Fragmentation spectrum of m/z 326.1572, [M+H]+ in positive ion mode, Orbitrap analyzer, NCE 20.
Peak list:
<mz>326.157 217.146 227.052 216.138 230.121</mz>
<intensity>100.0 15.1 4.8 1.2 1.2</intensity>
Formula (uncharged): C20H23NOS
Peak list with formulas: 227.052 C14H11OS+, 217.146 C14H19NO+
Write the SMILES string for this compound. O=C(c1ccc(CSc2ccccc2)cc1)N1CCCCCC1
